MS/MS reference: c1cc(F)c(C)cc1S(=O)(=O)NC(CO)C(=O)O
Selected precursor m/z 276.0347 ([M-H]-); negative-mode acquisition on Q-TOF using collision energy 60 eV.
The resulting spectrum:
strong (>30%): 109.0465
medium (5-30%): 63.9627 124.0565 125.0403 173.0066
weak (<5%): 188.0183
